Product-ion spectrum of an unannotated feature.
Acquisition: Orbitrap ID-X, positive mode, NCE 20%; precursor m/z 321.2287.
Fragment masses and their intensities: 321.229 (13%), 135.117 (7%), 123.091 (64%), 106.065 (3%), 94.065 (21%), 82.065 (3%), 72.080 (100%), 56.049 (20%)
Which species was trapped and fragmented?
[M+H]+
Neutral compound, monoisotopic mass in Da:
320.2212
Can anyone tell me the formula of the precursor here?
C17H29N4O2+
Can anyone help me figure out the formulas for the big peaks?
94.065 C6H8N+; 72.080 C4H10N+; 56.049 C3H6N+
Calculated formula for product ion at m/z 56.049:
C3H6N+
Going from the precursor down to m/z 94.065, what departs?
C11H21N3O2
What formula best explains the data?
C17H28N4O2
Count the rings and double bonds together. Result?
6
Substructures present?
amide; alcohol
Annotation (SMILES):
CC(O)c1cn(C2CN(C(=O)CCCC3CCCCC3)C2)nn1
